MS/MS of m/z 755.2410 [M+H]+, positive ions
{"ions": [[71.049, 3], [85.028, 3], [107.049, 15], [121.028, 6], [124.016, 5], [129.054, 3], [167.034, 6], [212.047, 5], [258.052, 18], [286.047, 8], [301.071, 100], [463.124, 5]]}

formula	C34H42O19
precursor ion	C34H43O19+
class	Flavonoid glycosides
np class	Shikimates and Phenylpropanoids; Flavonoids
smiles	COc1cc(O)c2c(=O)c(OC3OC(COC4OC(C)C(O)C(O)C4O)C(O)C(O)C3OC3OC(C)C(O)C(O)C3O)c(-c3ccc(O)cc3)oc2c1
name	Oxytroflavoside G
reported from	Oxytropis falcata
instrument	Orbitrap ID-X, MSn scans merged into one pseudo-MS2
collision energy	NCE 15/20/40/60 merged
